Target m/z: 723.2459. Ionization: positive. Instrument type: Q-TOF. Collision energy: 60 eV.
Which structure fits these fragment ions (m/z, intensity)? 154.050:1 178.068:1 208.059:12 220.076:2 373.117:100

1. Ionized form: [2M+Na]+
2. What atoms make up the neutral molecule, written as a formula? C17H19FN2O5
3. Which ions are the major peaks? 373.117 C17H19FN2NaO5+
4. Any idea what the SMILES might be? O=C(O)C1CN(C(=O)CCN2C(=O)CCc3cc(F)ccc32)CCO1
